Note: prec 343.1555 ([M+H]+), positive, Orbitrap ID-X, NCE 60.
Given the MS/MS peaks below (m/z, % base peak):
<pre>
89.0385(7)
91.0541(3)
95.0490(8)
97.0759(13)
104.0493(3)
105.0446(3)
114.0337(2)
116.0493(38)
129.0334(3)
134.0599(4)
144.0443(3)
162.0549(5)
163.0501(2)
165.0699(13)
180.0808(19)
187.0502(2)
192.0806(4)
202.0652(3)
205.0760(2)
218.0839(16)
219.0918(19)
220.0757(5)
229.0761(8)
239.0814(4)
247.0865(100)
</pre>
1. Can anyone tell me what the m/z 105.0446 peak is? C6H5N2+
2. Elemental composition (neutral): C21H18N4O
3. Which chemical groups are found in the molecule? benzene ring, pyrazole
4. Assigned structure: Cc1cc(C)n(C(=O)c2cnn(-c3ccccc3)c2-c2ccccc2)n1
